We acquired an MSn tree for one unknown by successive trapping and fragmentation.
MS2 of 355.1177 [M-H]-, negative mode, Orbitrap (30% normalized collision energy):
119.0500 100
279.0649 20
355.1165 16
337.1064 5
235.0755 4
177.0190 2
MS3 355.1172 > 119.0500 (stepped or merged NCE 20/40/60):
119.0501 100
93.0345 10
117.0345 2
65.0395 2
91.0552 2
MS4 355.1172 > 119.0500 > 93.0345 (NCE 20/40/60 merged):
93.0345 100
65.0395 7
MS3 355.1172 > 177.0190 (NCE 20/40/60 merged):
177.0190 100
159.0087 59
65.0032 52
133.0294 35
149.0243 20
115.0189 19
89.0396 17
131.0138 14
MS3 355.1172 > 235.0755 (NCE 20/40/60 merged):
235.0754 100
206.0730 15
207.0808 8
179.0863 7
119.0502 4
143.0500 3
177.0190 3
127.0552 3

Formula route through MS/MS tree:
C20H19O6- -(C12H12O5)-> C8H7O- -(C2H2)-> C6H5O-
C20H19O6- -(C11H14O2)-> C9H5O4-
C20H19O6- -(C4H8O4)-> C16H11O2-
What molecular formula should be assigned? C20H20O6
Identify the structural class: Phenylpropanoids and polyketides > Flavonoids > Flavans
Tentative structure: C(C)(C)(O)C1Oc2cc3c(cc2C1O)C(=O)CC(c1ccc(O)cc1)O3
